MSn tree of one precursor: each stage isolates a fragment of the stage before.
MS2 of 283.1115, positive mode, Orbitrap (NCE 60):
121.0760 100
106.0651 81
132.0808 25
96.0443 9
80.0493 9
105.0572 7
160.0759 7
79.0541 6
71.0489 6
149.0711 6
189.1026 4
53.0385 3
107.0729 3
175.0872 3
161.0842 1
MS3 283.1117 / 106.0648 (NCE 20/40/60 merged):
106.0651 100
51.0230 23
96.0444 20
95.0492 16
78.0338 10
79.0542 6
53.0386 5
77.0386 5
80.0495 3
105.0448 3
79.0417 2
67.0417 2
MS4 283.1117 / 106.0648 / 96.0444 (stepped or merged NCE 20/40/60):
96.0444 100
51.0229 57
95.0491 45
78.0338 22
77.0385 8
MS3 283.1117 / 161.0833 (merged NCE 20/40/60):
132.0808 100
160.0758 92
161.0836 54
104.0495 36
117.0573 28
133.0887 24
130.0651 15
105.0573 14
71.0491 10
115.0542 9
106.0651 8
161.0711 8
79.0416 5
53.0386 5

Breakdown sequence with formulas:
C13H19N2O3S+, minus C6H11NO3S gives C7H8N+
C13H19N2O3S+, minus C3H8NO2S gives C10H11NO+
{"adduct": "[M+H]+", "formula": "C13H18N2O3S", "smiles": "CC(NC(=O)C1(S(C)(=O)=O)CCC1)c1cccnc1"}
